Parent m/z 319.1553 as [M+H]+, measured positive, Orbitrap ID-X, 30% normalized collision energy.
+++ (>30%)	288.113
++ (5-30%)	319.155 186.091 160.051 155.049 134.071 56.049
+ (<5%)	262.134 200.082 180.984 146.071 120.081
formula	C19H18N4O
fragments	288.113 C18H14N3O+, 186.091 C12H12NO+, 155.049 C11H7O+, 134.071 C7H8N3+, 56.049 C3H6N+
smiles	c1cccc2nc3n(c12)C(c1ccccc1)C(C(=O)NC)=C(C)N3
name	N,2-dimethyl-4-phenyl-1,4-dihydropyrimido[1,2-a]benzimidazole-3-carboxamide
